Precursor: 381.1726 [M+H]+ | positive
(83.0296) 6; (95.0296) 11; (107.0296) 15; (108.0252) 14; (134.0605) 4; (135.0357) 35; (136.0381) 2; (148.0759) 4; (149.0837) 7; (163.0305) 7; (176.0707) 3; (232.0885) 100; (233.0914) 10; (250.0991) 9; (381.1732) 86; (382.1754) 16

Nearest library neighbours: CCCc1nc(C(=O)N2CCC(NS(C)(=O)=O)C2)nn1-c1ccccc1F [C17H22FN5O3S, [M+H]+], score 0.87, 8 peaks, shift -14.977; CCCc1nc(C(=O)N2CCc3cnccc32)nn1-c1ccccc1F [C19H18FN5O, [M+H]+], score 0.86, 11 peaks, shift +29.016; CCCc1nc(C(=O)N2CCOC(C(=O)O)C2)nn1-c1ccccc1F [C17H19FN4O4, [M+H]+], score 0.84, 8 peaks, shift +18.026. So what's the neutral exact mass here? 380.1649. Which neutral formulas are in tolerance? C18H30F2O2S2 (-0.5 ppm), C21H21FN4O2 (+1.2 ppm), C17H17FN10 (+8.3 ppm), C26H21FN2 (-9.3 ppm); 96 CHNOPSFCl formulas within 10 ppm. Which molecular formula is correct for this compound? C21H21FN4O2. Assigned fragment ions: 232.0885 C12H11FN3O+; 148.0759 C9H10NO+; 95.0296 C6H4F+. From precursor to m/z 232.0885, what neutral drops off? C9H11NO. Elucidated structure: Cc1ccc2c(c1)OCCN2C(=O)c1nc(C(C)C)n(-c2cccc(F)c2)n1. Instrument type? Bruker timsTOF Pro 2. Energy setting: 20/40/60 eV combined. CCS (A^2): 196.3.
